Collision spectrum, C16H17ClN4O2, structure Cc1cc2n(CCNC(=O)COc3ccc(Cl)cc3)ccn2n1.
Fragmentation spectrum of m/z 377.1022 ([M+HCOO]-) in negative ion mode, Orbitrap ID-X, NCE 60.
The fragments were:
44.998 201
93.045 31
97.040 232
105.033 61 C5H3N3-
120.056 999
126.011 32
126.995 419
